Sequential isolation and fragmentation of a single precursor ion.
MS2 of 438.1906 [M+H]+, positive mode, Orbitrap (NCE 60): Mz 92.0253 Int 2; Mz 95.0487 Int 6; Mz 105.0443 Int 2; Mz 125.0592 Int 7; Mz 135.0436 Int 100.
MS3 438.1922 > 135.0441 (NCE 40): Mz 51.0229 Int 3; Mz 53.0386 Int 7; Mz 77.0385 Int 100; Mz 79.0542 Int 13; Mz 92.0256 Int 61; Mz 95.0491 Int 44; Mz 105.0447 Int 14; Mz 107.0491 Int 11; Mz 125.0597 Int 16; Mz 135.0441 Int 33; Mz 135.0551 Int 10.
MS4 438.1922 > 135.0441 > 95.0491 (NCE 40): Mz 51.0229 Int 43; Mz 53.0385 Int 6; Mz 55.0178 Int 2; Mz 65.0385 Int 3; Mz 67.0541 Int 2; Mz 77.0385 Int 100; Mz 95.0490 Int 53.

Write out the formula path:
C25H28NO6+ -(C17H21NO4)-> C8H7O2+ -(C2O)-> C6H7O+
Formula	C25H27NO6
Smiles	COc1ccc(OCC(O)CN(C(=O)c2ccc(OC)cc2)c2ccc(OC)cc2)cc1
